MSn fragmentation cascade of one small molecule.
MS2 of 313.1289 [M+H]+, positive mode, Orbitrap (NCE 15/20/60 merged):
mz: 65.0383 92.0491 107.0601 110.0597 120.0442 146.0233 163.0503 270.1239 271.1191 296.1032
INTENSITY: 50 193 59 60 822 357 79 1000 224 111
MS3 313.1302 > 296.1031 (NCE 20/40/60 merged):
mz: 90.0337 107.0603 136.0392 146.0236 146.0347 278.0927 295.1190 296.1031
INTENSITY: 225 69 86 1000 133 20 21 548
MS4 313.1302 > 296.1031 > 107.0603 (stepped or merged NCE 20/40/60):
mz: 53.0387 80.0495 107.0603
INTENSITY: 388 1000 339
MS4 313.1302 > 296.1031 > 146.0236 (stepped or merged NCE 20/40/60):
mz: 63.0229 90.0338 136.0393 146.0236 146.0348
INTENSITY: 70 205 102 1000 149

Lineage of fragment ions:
C16H17N4O3+ -(H3N)-> C16H14N3O3+ -(C10H7NO3)-> C6H7N2+
C16H17N4O3+ -(H3N)-> C16H14N3O3+ -(C8H10N2O)-> C8H4NO2+
Best-fit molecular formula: C16H16N4O3. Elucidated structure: CC(=O)Nc1ccc(NC(=O)c2ccc(NC(N)=O)cc2)cc1.
